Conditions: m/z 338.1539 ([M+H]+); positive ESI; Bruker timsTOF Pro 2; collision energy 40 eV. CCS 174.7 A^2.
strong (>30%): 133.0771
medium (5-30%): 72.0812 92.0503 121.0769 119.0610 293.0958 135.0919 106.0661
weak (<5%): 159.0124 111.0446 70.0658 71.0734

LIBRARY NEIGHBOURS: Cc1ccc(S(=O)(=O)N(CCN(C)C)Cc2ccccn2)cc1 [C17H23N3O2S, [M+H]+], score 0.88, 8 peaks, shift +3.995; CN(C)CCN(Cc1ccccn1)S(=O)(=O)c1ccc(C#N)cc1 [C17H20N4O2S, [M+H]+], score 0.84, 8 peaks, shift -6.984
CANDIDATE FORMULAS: C9H23N9OS2 (-0.2 ppm), C16H23N3O3S (+1.8 ppm), C13H27N3O3S2 (-8.2 ppm), C13H25Cl2N5O (+8.9 ppm); 47 CHNOPSFCl formulas within 10 ppm
FORMULA: C16H23N3O3S
SMILES: Cc1cc(S(=O)(=O)N(CCN(C)C)Cc2ccccn2)c(C)o1
